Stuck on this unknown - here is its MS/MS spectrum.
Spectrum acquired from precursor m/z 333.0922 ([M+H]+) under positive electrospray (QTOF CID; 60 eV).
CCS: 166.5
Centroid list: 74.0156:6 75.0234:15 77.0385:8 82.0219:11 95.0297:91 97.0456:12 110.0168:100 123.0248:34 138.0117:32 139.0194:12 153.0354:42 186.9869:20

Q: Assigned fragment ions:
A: 153.0354 C8H6FO2+, 138.0117 C7H3FO2+, 123.0248 C7H4FO+, 110.0168 C6H3FO+, 95.0297 C6H4F+
Q: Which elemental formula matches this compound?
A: C13H17FN2O5S
Q: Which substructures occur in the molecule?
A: ester; amide; methoxy; sulfonamide; benzene ring; aryl fluoride
Q: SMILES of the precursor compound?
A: COC(=O)c1ccc(F)cc1S(=O)(=O)N(C)CC(=O)N(C)C
Q: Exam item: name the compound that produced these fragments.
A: methyl 2-{[(dimethylcarbamoyl)methyl](methyl)sulfamoyl}-4-fluorobenzoate
